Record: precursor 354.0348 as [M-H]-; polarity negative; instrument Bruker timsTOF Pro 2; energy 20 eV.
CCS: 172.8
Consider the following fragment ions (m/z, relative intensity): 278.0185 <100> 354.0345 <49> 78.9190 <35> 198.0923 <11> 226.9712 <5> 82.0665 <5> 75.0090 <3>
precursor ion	C15H17BrNO4-
fragments	278.0185 C13H13BrNO-; 198.0923 C13H12NO-; 82.0665 C5H8N-; 78.9190 Br-
formula	C15H18BrNO4
groups	carboxylic acid; amide; methoxy; benzene ring; pyrrolidine; aryl bromide
smiles	COCC1(C(=O)O)CCCN1C(=O)c1ccc(C)c(Br)c1
name	1-(3-bromo-4-methylbenzoyl)-2-(methoxymethyl)pyrrolidine-2-carboxylic acid
